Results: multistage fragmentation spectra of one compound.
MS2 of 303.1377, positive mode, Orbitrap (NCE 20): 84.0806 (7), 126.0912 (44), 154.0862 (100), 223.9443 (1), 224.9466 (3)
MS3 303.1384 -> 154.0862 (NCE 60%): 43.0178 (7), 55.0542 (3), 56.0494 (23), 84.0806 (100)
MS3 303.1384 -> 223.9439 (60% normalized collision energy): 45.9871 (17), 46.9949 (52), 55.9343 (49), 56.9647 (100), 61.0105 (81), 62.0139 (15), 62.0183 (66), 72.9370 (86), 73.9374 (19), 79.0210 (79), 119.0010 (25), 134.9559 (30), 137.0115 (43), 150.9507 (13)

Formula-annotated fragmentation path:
C13H23N2O4S+ -(C5H11NO2S)-> C8H12NO2+
Adduct: [M+H]+
Formula: C13H22N2O4S
Smiles: C1CCN(C(C)=O)C(C(=O)NCC2(S(C)(=O)=O)CC2)C1
